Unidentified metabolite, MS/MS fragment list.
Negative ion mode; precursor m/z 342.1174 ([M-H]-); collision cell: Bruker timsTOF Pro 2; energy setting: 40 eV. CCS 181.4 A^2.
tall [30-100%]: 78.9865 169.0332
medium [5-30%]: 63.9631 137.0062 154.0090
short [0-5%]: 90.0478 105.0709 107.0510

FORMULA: C19H21NO3S
SMILES: Cc1ccccc1S(=O)(=O)CC(=O)NC(c1ccccc1)C1CC1
